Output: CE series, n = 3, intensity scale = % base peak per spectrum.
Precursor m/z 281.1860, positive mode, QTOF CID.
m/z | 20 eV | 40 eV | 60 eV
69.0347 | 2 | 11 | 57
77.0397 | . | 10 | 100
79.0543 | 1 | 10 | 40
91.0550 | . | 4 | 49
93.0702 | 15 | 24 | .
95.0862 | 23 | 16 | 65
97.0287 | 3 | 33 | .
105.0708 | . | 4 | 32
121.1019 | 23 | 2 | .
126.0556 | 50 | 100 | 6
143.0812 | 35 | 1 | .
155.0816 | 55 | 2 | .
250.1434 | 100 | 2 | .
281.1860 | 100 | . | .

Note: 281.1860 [C15H25N2O3+] is the top peak at low CE, replaced by 77.0397 [C6H5+] once the energy is high.
Q: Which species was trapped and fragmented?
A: [M+H]+
Q: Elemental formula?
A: C15H24N2O3
Q: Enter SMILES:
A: C1(C(=O)NC)(C(=O)N2CCC3(CCOCC3)C2C)CC1
